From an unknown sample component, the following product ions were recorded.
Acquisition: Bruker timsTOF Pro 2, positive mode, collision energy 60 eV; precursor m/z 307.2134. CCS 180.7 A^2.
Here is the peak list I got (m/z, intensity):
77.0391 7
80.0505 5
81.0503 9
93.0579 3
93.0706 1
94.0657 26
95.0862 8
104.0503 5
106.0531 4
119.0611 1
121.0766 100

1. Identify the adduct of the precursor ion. [M+H]+
2. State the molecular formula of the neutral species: C16H26N4O2
3. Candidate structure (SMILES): COCC1CCC(NC(=O)NC2CCCc3cn[nH]c32)CC1
